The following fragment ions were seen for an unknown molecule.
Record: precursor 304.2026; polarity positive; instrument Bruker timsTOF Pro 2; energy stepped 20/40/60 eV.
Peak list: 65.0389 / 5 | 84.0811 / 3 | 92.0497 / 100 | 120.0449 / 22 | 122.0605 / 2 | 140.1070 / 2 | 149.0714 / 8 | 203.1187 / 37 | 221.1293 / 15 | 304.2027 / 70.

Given [M+H]+, one obtains M = 304.2026 - 1.0073 = 303.1953 Da.
The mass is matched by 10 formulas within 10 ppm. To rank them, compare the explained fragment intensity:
C17H25N3O2 +2.1 ppm, 99%
C10H22FN9O +7.2 ppm, 76%
C10H25N9S -0.1 ppm, 55%
C12H23F2N7 -9.8 ppm, 55%
Most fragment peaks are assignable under C17H25N3O2, so it is kept (+2.1 ppm, RDBE 7).
Can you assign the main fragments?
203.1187 C12H15N2O+, loss of C5H11NO
149.0714 C8H9N2O+, loss of C9H17NO
120.0449 C7H6NO+, loss of C10H20N2O
92.0497 C6H6N+, loss of C11H20N2O2
65.0389 C5H5+, loss of C12H21N3O2
It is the C17H25N3O2 compound drawn as C1(C)CN(C2CCN(C(=O)c3cccc(C)n3)CC2)CCO1.
